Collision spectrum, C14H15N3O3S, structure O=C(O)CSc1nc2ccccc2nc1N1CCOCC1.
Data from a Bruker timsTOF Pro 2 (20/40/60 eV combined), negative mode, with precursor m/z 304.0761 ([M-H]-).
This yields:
mz: 130.0534,131.0495,133.0423,145.0381,157.0405,158.0488,159.0585,161.0374,169.0756,172.0877,181.0644,183.0765,191.0203,191.0280,196.0859,202.0973,230.0919,260.0857
Relative intensity: 0.072,0.055,0.061,0.092,0.061,0.122,0.072,0.065,0.070,0.148,0.151,0.060,0.073,0.576,0.066,0.069,0.960,1.000
ion: C8H6N2-,-,-,-,-,-,-,-,C11H9N2-,C10H10N3-,-,-,-,C9H7N2OS-,C12H10N3-,C11H12N3O-,-,C13H14N3OS-
CCS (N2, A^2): 187.7
